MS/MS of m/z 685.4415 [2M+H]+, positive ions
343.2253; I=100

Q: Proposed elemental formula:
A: C18H26N6O
Q: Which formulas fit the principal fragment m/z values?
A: 343.2253 C18H27N6O+
Q: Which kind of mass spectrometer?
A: Bruker timsTOF Pro 2
Q: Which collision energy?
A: 40 eV
Q: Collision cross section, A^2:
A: 290.1
